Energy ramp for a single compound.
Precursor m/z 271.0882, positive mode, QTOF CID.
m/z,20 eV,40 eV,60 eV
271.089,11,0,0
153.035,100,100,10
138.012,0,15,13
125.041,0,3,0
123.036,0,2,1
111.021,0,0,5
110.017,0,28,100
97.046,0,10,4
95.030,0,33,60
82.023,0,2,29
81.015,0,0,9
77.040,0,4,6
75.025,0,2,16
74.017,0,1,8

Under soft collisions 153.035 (C8H6FO2+) leads; under hard collisions 110.017 (C6H3FO+) leads.
Adduct: [M+H]+
Fragments: 153.035 C8H6FO2+; 138.012 C7H3FO2+; 110.017 C6H3FO+; 95.030 C6H4F+; 82.023 C5H3F+
Formula: C15H11FN2O2
Smiles: COc1ccc(F)cc1C(=O)Nc1ccc(C#N)cc1
